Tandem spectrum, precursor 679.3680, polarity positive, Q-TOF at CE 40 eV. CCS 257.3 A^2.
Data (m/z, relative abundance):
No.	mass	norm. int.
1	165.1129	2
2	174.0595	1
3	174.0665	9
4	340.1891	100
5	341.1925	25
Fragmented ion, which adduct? [2M+H]+
Elemental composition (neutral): C17H21N7O
Please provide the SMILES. CCn1nnc2cc(C(=O)N3CCC(c4nncn4C)CC3)ccc21
